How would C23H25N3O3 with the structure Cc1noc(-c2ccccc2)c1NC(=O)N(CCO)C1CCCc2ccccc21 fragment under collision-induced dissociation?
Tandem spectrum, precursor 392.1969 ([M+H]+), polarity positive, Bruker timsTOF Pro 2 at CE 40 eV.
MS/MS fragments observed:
91.0552 / 101 [C7H7+], 105.0345 / 39, 106.0662 / 70, 129.0711 / 28 [C10H9+], 130.0666 / 78 [C9H8N+], 131.0863 / 999 [C10H11+], 134.0610 / 272, 147.0925 / 25 [C9H11N2+], 148.0767 / 24 [C9H10NO+], 158.0609 / 24 [C10H8NO+]
